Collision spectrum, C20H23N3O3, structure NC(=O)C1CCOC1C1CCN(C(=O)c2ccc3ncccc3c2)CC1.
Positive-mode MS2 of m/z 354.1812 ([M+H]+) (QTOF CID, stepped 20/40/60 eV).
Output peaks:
[103.054 34],[128.050 331] [C9H6N+],[129.057 198] [C9H7N+],[130.066 280] [C9H8N+],[156.045 999] [C10H6NO+],[158.060 129] [C10H8NO+],[181.135 24] [C10H17N2O+],[354.182 884] [C20H24N3O3+]
